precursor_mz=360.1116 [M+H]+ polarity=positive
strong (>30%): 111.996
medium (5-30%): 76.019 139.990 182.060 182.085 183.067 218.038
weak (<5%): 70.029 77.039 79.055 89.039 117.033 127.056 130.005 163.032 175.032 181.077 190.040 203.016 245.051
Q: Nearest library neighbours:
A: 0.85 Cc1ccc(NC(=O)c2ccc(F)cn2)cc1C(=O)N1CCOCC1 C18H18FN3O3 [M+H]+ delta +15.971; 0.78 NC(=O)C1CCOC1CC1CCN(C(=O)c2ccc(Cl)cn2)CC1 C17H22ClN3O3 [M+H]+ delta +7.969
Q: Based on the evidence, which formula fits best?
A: C18H18ClN3O3
Q: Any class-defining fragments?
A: 77.039 = phenyl
Q: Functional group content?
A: amide; benzene ring; pyridine; morpholine; aryl chloride
Q: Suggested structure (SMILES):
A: Cc1ccc(NC(=O)c2ccc(Cl)cn2)cc1C(=O)N1CCOCC1
Q: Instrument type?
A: Bruker timsTOF Pro 2
Q: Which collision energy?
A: 60 eV
Q: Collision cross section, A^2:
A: 189.8
